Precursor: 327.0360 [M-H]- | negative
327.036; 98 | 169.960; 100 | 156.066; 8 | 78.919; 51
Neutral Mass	328.0423
Formula	C13H17BrN2O3
Fragments	169.960 C6H5BrN-, 156.066 C7H10NO3-, 78.919 Br-
Diagnostic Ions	78.919 = bromide
Smiles	O=C(CN1CC(O)CC1CO)Nc1ccc(Br)cc1
Instrument	Bruker timsTOF Pro 2
Collision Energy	stepped 20/40/60 eV
Ccs	167.5
